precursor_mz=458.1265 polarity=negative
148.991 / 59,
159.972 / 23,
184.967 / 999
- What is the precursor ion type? [M-H]-
- So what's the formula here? C21H23Cl2N7O
- Elemental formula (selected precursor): C21H22Cl2N7O-
- Contained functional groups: tertiary amine; aniline nitrogen; benzene ring; piperazine; pyrimidine; aryl chloride
- Elucidated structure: CCN1CCN(c2ncc(-c3cc(=O)nc(Nc4cc(Cl)cc(Cl)c4)[nH]3)c(C)n2)CC1
- MS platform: Orbitrap ID-X
- Which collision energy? 60% (normalized)
